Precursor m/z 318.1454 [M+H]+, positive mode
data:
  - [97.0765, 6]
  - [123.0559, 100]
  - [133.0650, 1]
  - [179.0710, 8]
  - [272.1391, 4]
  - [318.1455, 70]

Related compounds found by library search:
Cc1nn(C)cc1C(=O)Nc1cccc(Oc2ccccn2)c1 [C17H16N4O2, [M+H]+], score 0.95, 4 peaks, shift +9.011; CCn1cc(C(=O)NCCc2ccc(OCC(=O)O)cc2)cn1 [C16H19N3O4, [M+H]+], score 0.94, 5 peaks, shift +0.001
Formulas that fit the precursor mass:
C11H22F3N3O2S (-1.1 ppm), C10H25Cl2N5O2 (-1.3 ppm), C16H19N3O4 (+1.8 ppm), C17H20FN3S (+6.1 ppm), C16H19F4NO (-6.8 ppm); 41 CHNOPSFCl formulas within 10 ppm
Provide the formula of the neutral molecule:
C16H19N3O4
Top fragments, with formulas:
179.0710 C10H11O3+, 123.0559 C6H7N2O+, 97.0765 C5H9N2+
Write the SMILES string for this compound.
Cc1c(C(=O)NCCc2ccc(OCC(=O)O)cc2)cnn1C
Which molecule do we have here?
2-(4-{2-[(1,5-dimethyl-1H-pyrazol-4-yl)formamido]ethyl}phenoxy)acetic acid
Instrument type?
Bruker timsTOF Pro 2
Energy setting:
20 eV
CCS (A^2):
168.0
